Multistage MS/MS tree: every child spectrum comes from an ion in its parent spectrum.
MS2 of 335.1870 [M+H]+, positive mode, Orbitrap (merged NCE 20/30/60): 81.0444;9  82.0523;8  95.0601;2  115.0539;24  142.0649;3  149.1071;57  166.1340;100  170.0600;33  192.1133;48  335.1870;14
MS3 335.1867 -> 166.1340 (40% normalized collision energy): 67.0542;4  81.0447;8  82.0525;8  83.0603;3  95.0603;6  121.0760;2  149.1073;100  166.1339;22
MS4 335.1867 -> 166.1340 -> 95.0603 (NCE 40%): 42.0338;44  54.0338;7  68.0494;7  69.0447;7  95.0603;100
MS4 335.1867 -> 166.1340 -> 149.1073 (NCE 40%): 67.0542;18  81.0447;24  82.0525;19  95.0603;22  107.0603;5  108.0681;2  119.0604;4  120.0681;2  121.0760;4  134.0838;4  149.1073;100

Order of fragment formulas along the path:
C20H23N4O+ -(C11H7NO)-> C9H16N3+ -(C4H9N)-> C5H7N2+
C20H23N4O+ -(C11H7NO)-> C9H16N3+ -(H3N)-> C9H13N2+
1. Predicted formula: C20H22N4O
2. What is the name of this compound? 4-[(1H-imidazol-2-yl)methyl]-1-(5-phenyl-1H-pyrrole-2-carbonyl)piperidine
3. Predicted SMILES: O=C(c1ccc(-c2ccccc2)[nH]1)N1CCC(Cc2ncc[nH]2)CC1
